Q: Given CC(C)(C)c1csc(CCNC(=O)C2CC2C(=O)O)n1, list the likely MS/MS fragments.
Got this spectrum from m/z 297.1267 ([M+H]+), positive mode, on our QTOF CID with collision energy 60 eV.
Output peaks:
> 30 %	152.054 / 153.061 / 168.085
5–30 %	112.022 / 138.038 / 154.059
≤ 5 %	125.030 / 140.053 / 141.061 / 155.057 / 156.085 / 170.080
Ion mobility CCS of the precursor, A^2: 172.0
